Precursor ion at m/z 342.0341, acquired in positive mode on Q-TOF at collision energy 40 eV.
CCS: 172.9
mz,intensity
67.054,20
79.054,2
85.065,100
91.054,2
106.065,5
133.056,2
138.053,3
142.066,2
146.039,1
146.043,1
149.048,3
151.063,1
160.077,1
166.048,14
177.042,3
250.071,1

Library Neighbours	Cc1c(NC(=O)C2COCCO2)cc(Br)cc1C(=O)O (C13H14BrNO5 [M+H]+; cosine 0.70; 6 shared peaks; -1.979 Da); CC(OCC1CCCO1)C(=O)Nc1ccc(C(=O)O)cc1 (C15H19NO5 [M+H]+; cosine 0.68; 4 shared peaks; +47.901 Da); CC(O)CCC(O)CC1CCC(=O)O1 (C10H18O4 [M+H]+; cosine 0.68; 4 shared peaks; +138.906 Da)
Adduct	[M+H]+
Formula	C14H16BrNO4
Smiles	Cc1c(NC(=O)C2CCCCO2)cc(Br)cc1C(=O)O
